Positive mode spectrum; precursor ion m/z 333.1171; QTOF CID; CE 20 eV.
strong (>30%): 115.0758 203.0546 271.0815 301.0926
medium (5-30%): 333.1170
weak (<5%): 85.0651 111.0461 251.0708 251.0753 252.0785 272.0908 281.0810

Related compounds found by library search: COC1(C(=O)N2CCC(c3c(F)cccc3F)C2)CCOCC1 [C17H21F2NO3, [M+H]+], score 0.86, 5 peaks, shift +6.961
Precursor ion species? [M+H]+
Formula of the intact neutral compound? C13H15F3N4O3
Assign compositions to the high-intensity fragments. 301.0926 C12H12F3N4O2+; 203.0546 C7H6F3N4+; 115.0758 C6H11O2+; 85.0651 C5H9O+
What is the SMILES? c1(C2(OC)CCOCC2)nc(-c2cn(C)nc2C(F)(F)F)no1
